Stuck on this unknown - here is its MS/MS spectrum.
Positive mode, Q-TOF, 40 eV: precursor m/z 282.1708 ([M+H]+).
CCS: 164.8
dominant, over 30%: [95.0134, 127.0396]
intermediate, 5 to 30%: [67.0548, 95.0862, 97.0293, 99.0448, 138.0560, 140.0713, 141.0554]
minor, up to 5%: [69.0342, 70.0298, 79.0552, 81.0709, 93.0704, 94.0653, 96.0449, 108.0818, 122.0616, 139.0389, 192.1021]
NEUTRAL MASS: 281.1627
FRAGMENTS: 127.0396 C6H7O3+; 97.0293 C5H5O2+; 95.0134 C5H3O2+
FORMULA: C15H23NO4
RDBE: 5
SMILES: COC(=O)C1(C(=O)N2CCOCC(C3CCC3)C2)CC1
NAME: methyl 1-(6-cyclobutyl-1,4-oxazepane-4-carbonyl)cyclopropane-1-carboxylate
